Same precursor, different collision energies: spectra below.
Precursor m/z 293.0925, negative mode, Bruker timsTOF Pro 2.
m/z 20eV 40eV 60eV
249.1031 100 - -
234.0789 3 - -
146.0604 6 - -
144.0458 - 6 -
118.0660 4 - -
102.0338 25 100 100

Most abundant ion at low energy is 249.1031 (C16H13N2O-); at high energy it is 102.0338 (C7H4N-).
{"adduct": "[M-H]-", "fragments": "249.1031 C16H13N2O-, 102.0338 C7H4N-", "formula": "C17H14N2O3", "smiles": "CC(NC(=O)c1cccc(C#N)c1)(C(=O)O)c1ccccc1"}
